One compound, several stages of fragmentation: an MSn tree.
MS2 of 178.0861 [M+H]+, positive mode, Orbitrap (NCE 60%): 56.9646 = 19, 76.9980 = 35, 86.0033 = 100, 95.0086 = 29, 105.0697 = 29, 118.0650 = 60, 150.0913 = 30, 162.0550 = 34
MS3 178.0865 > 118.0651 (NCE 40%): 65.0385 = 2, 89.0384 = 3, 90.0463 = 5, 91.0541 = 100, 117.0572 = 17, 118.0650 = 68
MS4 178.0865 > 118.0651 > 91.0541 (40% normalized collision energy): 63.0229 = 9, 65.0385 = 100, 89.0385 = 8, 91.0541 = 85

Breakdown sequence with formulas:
C10H12NO2+ -(C2H4O2)-> C8H8N+ -(CHN)-> C7H7+
Candidate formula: C10H11NO2
Tentative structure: CN1CCc2ccc(C(=O)O)cc21
